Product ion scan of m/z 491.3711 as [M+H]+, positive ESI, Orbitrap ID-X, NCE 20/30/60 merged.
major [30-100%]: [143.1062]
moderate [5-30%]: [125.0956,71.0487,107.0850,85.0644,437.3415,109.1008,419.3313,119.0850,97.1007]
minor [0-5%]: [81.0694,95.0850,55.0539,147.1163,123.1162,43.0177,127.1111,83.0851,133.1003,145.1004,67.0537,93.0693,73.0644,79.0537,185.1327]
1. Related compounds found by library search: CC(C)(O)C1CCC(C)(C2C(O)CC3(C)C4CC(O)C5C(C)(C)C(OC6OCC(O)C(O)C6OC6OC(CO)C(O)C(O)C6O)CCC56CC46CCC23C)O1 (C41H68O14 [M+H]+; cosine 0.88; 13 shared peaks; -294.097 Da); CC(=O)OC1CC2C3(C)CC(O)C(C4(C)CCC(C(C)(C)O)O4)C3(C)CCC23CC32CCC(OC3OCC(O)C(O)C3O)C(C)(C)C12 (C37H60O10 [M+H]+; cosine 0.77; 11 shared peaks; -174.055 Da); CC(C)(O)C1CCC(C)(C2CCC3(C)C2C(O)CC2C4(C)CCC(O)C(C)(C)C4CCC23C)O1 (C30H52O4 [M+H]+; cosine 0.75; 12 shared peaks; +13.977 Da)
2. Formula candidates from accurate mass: C34H50S (+1.0 ppm), C26H54N2O2S2 (+2.4 ppm), C30H50O5 (-4.1 ppm); 19 CHNOPSFCl formulas within 5 ppm
3. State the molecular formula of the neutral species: C30H50O5
4. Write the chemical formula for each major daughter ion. 143.1062 C8H15O2+, 125.0956 C8H13O+, 107.0850 C8H11+, 85.0644 C5H9O+, 71.0487 C4H7O+
5. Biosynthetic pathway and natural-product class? Terpenoids > Triterpenoids > Cycloartane triterpenoids
6. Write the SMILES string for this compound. CC(C)(O)C1CCC(C)(C2C(O)CC3(C)C4CC(O)C5C(C)(C)C(O)CCC56CC46CCC23C)O1
7. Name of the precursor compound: Cycloastragenol
8. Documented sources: Astragalus dissectus, Astragalus mongholicus, Astragalus membranaceus, Astragalus pterocephalus and others
